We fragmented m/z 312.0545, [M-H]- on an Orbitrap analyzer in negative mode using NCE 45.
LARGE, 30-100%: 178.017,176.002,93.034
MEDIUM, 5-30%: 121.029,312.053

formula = C16H12ClN3O2
fragments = 178.017 C8H5ClN3-; 176.002 C8H3ClN3-; 93.034 C6H5O-
smiles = Clc1ccc2ncnc(NCc3ccc4c(c3)OCO4)c2c1
name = MBCQ
